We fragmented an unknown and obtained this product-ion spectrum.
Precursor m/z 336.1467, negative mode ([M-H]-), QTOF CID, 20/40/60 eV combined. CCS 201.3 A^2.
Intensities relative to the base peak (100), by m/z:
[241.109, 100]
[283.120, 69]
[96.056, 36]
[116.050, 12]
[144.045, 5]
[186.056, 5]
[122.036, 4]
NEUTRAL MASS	337.1539
PRECURSOR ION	C18H18N5O2-
FRAGMENTS	283.120 C15H15N4O2-, 241.109 C13H13N4O-, 96.056 C4H6N3-
FORMULA	C18H19N5O2
RDBE	12
GROUPS	amide; nitrile; benzene ring; pyrazole
SMILES	CC(=O)N1c2ccccc2CC1C(=O)Nc1cc(C)n(CCC#N)n1
